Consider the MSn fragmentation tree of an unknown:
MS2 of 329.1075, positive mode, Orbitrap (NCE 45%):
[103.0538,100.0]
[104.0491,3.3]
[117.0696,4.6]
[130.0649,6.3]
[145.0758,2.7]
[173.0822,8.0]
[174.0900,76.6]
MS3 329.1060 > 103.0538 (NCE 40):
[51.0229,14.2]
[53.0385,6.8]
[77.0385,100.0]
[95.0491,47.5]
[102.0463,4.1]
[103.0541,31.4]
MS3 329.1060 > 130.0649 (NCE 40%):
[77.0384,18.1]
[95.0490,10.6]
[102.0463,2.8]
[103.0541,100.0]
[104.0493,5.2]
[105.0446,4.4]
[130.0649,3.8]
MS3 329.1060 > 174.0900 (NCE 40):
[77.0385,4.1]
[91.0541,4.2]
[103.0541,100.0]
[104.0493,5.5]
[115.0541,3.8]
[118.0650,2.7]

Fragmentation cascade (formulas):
C16H17N4O2S+ -(C7H7O2S)-> C9H10N4+
ADDUCT: [M+H]+
FORMULA: C16H16N4O2S
SMILES: Cc1ccc(S(=O)(=O)Nn2nnc(-c3ccccc3)c2C)cc1
